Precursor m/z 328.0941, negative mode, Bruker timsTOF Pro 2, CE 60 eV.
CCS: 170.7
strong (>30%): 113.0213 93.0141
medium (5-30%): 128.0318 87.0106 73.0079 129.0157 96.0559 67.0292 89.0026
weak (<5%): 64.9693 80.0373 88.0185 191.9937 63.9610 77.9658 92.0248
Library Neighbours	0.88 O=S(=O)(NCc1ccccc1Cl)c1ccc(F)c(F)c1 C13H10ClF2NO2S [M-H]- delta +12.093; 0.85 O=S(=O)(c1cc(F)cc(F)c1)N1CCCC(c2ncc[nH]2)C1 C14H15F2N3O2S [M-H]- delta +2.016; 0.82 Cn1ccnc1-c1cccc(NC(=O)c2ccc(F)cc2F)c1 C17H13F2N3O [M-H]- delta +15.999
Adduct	[M-H]-
Formula	C14H17F2N3O2S
Groups	sulfonamide, benzene ring, imidazole, aryl fluoride
Smiles	CC(C)Cn1ccnc1CNS(=O)(=O)c1cc(F)cc(F)c1
Name	3,5-difluoro-N-{[1-(2-methylpropyl)-1H-imidazol-2-yl]methyl}benzene-1-sulfonamide
